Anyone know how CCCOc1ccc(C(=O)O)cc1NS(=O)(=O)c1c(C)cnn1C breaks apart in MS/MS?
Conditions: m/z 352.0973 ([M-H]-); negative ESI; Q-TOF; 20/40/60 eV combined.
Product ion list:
mz, Abund (%), annotation
150.032, 5, 
159.023, 4, C5H7N2O2S-
200.082, 8, 
201.091, 36, 
244.072, 6, 
245.080, 9, 
309.042, 10, C12H11N3O5S-
352.097, 100, C15H18N3O5S-
CCS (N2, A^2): 186.2
